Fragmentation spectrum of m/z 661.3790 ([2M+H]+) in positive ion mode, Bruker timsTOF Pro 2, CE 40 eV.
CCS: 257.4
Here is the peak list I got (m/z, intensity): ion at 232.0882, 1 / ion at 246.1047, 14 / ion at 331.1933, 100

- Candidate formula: C18H23FN4O
- Product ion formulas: 331.1933 C18H24FN4O+
- Report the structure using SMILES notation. CC(C)C1CN(C(=O)c2ccn(-c3ccccc3F)n2)CCN1C
